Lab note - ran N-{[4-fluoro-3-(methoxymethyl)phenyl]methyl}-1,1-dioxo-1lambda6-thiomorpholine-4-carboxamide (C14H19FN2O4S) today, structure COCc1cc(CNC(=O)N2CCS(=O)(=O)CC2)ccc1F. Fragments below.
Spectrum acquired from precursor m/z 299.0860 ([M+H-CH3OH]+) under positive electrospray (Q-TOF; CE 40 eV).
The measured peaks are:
68.051:87[C4H6N+] 77.040:76 98.007:66 109.045:98[C7H6F+] 136.056:100[C8H7FN+] 162.022:55[C5H8NO3S+] 178.036:8
Ion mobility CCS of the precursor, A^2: 173.2
